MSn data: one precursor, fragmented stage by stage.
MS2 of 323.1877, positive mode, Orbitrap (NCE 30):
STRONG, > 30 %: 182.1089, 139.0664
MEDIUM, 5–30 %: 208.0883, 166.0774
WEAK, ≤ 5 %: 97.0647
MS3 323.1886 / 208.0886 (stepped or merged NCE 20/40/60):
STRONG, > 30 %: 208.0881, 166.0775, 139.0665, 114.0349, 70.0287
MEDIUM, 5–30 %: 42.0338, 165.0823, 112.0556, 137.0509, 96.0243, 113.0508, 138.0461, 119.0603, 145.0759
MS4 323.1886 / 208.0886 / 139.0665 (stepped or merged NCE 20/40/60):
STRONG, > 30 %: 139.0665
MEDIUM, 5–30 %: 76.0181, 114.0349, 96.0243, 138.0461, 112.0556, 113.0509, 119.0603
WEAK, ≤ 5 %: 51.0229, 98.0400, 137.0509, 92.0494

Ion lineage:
C16H24FN4O2+, minus C6H13NO gives C10H11FN3O+, minus C3H3NO gives C7H8FN2+
- Ionized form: [M+H]+
- Top-ranked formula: C16H23FN4O2
- In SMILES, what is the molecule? CC1(CNC(=O)N2CCN(c3ncccc3F)CC2)CCOC1
